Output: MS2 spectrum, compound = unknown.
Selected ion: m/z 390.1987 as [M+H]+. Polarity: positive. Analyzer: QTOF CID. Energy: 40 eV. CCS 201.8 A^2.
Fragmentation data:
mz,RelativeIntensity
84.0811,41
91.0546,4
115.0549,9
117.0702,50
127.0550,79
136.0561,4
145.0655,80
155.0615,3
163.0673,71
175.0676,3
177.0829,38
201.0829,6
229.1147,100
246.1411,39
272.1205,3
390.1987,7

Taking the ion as [M+H]+, the neutral mass is 390.1987 - 1.0073 = 389.1914 Da.
Entry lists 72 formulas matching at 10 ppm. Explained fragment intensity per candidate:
C21H25F2N3O2 -0.2 ppm, 99%
C22H29FNO2P -1.5 ppm, 99%
C24H24FN3O +2.8 ppm, 99%
Spectrum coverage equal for C24H24FN3O and C21H25F2N3O2. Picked C24H24FN3O, +2.8 ppm, RDBE 14.
Given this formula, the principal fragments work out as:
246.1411 C14H17FN3+, loss of C10H8O
229.1147 C14H14FN2+, loss of C10H11NO
177.0829 C10H10FN2+, loss of C14H15NO
163.0673 C9H8FN2+, loss of C15H17NO
145.0655 C10H9O+, loss of C14H16FN3
117.0702 C9H9+, loss of C15H16FN3O
84.0811 C5H10N+, loss of C19H15FN2O; tetrahydropyridinium (piperidine type)
Substructure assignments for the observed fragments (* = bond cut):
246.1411 *N1CCCCC1c1nc(-c2cccc(F)c2)c[nH]1
229.1147 *CCCCC(*)c1nc(-c2cccc(F)c2)c[nH]1
177.0829 *C(*)c1nc(-c2cccc(F)c2)c[nH]1
163.0673 *c1nc(-c2cccc(F)c2)c[nH]1
Hence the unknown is O=C(C1CC1c1ccccc1)N1CCCCC1c1nc(-c2cccc(F)c2)c[nH]1, corresponding to C24H24FN3O.
